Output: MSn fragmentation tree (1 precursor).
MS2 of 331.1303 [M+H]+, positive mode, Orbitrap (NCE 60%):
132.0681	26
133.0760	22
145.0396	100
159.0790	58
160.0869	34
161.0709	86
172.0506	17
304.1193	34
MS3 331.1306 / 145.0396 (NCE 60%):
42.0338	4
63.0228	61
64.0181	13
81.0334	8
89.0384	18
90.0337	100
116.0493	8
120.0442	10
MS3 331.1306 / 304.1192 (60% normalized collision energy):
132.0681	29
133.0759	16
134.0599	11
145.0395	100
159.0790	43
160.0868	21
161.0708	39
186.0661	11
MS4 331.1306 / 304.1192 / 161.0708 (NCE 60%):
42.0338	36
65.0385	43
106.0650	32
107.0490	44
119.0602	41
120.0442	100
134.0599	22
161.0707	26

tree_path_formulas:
C18H15N6O+, minus CHN gives C17H14N5O+
formula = C18H14N6O
smiles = O=C(Nc1ccc(-n2ccnc2)cc1)c1ccc(-n2cnnc2)cc1
